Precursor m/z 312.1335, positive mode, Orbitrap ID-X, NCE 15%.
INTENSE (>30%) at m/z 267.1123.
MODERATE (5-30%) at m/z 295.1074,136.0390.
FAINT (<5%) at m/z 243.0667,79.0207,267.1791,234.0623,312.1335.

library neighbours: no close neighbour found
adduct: [M+H]+
candidate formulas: C9H21N5O5S (-0.4 ppm), C17H17N3O3 (-2.5 ppm), C7H18ClF4N7 (+4.5 ppm); 18 CHNOPSFCl formulas within 5 ppm
formula: C17H17N3O3
fragments: 295.1074 C17H15N2O3+, 267.1123 C16H15N2O2+, 136.0390 C7H6NO2+
neutral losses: H3N (ammonia) to 295.1074; CH3NO (formamide (or NH3 + CO)) to 267.1123
rdbe: 11
smiles: C(N)(=O)C1Cc2ccccc2CN1C(=O)c1cc(C)[nH]c(=O)c1
